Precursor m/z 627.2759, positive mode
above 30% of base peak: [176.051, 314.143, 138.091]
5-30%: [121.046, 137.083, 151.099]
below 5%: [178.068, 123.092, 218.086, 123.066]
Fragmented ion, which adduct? [2M+H]+. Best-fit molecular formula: C16H16FN5O. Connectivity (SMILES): Cc1nnc2n1CCN(Cc1ncc(-c3ccc(F)cc3)o1)C2. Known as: 5-(4-fluorophenyl)-2-({3-methyl-5H,6H,7H,8H-[1,2,4]triazolo[4,3-a]pyrazin-7-yl}methyl)-1,3-oxazole. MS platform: Bruker timsTOF Pro 2. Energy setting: 60 eV. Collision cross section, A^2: 235.4.
